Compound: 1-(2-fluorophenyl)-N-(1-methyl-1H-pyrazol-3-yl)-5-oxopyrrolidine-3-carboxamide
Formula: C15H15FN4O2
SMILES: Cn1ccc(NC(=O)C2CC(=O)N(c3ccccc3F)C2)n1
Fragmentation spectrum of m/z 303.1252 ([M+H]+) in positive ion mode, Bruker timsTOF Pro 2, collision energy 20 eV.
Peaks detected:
180.0775	999	C8H10N3O2+
124.0564	175	C7H7FN+
303.1260	114	C15H16FN4O2+
152.0826	83
98.0721	28	C4H8N3+
285.1155	26	C15H14FN4O+
CCS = 169.3
